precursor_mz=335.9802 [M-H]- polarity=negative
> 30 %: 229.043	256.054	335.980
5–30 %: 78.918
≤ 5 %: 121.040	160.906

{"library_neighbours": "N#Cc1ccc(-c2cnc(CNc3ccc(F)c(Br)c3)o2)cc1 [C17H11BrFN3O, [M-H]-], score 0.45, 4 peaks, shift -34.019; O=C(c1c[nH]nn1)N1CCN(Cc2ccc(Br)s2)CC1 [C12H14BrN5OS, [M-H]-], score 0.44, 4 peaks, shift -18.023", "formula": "C13H12BrN3OS", "fragments": "256.054 C13H10N3OS-; 229.043 C12H9N2OS-; 160.906 C4H2BrS-; 121.040 C6H5N2O-; 78.918 Br-", "smiles": "Brc1ccc(C(CC)=NNC(=O)c2cccnc2)s1", "instrument": "Orbitrap ID-X", "collision_energy": "NCE 20%"}
